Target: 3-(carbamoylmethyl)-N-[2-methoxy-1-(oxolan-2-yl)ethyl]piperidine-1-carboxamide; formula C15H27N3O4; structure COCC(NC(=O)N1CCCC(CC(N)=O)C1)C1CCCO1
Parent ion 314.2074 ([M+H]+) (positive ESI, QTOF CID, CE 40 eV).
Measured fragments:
[126.092, 100] [124.076, 14] [169.097, 11] [143.118, 11] [282.182, 10] [81.071, 8] [84.081, 7] [109.065, 6] [152.071, 5] [83.050, 4] [108.081, 4] [79.055, 3] [83.086, 3] [97.066, 3]
